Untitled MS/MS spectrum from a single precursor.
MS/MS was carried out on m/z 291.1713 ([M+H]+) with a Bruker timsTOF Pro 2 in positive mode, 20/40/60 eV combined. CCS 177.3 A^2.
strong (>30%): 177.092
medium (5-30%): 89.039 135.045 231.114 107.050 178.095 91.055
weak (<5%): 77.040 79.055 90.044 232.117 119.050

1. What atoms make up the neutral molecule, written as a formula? C16H22N2O3
2. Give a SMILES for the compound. CC(C)OCc1ccc(C(=O)N2CCNC(=O)CC2)cc1
3. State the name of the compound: 1-{4-[(propan-2-yloxy)methyl]benzoyl}-1,4-diazepan-5-one
